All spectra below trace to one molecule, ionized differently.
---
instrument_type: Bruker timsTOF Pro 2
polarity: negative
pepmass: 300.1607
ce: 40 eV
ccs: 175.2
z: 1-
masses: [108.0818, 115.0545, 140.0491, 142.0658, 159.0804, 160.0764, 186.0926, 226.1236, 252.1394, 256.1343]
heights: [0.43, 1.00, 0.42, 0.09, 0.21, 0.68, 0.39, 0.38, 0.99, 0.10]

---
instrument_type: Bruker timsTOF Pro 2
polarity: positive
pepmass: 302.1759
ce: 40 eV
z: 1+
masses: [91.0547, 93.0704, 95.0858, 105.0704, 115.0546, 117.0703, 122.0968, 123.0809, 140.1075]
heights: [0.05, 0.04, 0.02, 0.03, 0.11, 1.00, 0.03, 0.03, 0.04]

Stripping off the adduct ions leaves 301.1680 from 300.1607 as [M-H]-; 301.1686 from 302.1759 as [M+H]+.
Q: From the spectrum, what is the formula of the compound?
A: C18H23NO3
Q: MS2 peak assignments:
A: from the [M+H]+ precursor, 140.1075 C8H14NO+, 117.0703 C9H9+, 115.0546 C9H7+, 93.0704 C7H9+, 91.0547 C7H7+
Q: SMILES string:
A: c1cccc2c1CC(C(=O)NC1CC(O)C13CCOCC3)C2
